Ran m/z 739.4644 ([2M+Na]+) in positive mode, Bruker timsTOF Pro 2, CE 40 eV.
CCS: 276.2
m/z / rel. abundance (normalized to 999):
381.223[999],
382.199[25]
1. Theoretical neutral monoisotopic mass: 358.2369
2. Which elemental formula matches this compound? C20H30N4O2
3. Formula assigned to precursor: C40H60N8NaO4+
